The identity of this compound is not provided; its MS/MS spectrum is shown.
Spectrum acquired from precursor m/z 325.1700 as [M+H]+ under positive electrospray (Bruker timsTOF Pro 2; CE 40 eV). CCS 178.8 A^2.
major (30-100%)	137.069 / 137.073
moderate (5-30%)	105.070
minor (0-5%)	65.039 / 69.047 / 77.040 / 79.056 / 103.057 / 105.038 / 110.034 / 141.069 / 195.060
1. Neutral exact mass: 324.1620
2. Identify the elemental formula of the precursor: C15H25N4O2S+
3. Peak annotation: 195.060 C9H11N2OS+, 137.069 C7H9N2O+
4. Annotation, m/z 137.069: C7H9N2O+
5. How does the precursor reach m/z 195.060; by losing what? C6H14N2O
6. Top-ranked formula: C15H24N4O2S
7. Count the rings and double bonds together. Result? 6
8. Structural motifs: amide, thioether, pyrazole
9. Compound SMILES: CC(C)c1cc(C(=O)N2CSCC2C(=O)NC(C)(C)C)n[nH]1
